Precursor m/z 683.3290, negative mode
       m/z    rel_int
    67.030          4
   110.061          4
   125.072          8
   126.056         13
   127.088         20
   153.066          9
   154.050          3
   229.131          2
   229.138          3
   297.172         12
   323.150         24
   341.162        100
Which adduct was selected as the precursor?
[2M-H]-
Predicted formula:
C18H22N4O3
Write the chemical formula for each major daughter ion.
341.162 C18H21N4O3-; 297.172 C17H21N4O-; 153.066 C7H9N2O2-; 127.088 C6H11N2O-; 126.056 C6H8NO2-; 125.072 C6H9N2O-; 110.061 C6H8NO-; 67.030 C3H3N2-
Identify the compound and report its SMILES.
O=C(CN1CCCC1C(=O)O)NCc1ccccc1Cn1cccn1
Instrument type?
Bruker timsTOF Pro 2
Which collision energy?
60 eV
CCS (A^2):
253.4
